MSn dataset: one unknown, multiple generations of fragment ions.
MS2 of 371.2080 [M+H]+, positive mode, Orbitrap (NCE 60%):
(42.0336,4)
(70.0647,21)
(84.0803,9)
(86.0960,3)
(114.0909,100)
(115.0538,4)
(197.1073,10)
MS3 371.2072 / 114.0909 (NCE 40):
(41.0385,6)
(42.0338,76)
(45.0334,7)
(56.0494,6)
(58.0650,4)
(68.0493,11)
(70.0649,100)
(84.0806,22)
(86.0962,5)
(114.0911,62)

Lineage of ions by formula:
C20H27N4O3+, minus C14H15N3O2 gives C6H12NO+
Write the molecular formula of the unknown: C20H26N4O3. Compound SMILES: Cn1cc(C2CN(C(=O)OCCN3CCOCC3)Cc3ccccc32)cn1.
